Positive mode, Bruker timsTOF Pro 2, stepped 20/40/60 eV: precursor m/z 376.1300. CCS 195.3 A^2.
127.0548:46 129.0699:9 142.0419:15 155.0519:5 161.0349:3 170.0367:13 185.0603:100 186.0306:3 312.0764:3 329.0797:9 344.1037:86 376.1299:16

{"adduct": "[M+H]+", "neutral_mass": "375.1219", "formula": "C21H17N3O4", "smiles": "COC(=O)c1n[nH]c2ccc(NC(=O)c3cc4ccccc4cc3OC)cc12", "name": "methyl 5-(3-methoxynaphthalene-2-amido)-1H-indazole-3-carboxylate"}
